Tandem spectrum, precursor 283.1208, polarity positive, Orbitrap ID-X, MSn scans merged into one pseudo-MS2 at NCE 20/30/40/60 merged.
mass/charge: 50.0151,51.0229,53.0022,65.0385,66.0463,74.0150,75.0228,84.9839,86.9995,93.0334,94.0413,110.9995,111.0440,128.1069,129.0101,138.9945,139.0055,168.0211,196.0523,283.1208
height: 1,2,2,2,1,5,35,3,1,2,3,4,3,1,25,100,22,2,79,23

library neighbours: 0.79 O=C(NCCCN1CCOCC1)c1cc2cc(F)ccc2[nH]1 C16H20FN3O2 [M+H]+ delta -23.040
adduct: [M+H]+
neutral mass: 282.1135
candidate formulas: C14H19ClN2O2 (+0.1 ppm), C10H20FN2O4P (-3.4 ppm), C12H23FO2S2 (+4.2 ppm); 12 CHNOPSFCl formulas within 5 ppm
formula: C14H19ClN2O2
fragments: 196.0523 C10H11ClNO+; 138.9945 C7H4ClO+; 110.9995 C6H4Cl+; 75.0228 C6H3+; 74.0150 C6H2+
class: Benzenoids > Benzene and substituted derivatives > Benzoic acids and derivatives
name: Eprobemide
smiles: O=C(NCCCN1CCOCC1)c1ccc(Cl)cc1
